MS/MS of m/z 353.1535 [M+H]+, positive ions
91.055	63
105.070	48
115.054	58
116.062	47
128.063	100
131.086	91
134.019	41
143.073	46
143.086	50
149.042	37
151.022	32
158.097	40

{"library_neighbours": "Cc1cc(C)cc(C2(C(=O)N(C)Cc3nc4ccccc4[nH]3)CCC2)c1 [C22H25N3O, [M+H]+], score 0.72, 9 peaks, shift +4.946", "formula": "C17H24N2O4S", "diagnostic_ions": "91.055 = benzyl/tropylium", "rdbe": "7", "name": "rac-(3R,4S)-1-[(cyclopropylmethyl)(methyl)sulfamoyl]-4-(3-methylphenyl)pyrrolidine-3-carboxylic acid", "smiles": "c1cc(C)cc(C2CN(S(=O)(=O)N(C)CC3CC3)CC2C(=O)O)c1", "instrument": "Bruker timsTOF Pro 2", "collision_energy": "60 eV", "ccs": "180.9"}
